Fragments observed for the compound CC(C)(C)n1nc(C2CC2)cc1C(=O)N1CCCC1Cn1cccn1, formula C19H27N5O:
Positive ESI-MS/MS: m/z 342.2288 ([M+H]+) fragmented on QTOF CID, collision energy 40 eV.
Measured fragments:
mz=84.0815 int=5 | mz=135.0558 int=24 | mz=218.1295 int=100
